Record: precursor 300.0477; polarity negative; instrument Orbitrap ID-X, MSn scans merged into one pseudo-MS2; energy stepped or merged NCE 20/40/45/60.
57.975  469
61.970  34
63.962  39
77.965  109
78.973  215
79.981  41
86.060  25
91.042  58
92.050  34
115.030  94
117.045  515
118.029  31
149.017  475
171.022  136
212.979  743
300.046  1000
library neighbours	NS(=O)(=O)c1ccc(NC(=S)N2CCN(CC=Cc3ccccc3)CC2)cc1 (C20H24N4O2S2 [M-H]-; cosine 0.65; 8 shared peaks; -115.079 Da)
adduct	[M-H]-
candidate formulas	C8H11ClF3N5O2 (-1.2 ppm), C11H15N3O3S2 (-1.7 ppm), C11H12F5NOS (-3.3 ppm), C12H16NO4PS (+4.0 ppm); 29 CHNOPSFCl formulas within 5 ppm
formula	C11H15N3O3S2
fragments	212.979 C7H5N2O2S2-; 149.017 C7H5N2S-; 57.975 CNS-
smiles	NS(=O)(=O)c1ccc(NC(=S)N2CCOCC2)cc1
